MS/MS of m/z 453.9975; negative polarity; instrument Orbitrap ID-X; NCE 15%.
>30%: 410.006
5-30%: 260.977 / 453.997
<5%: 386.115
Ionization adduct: [M-H]-
What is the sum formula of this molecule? C22H14ClNO4S2
Propose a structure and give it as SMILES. O=C(O)c1cc(-c2ccc(C=C3SC(=S)N(Cc4ccccc4)C3=O)o2)ccc1Cl
Which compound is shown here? 4E2RCat
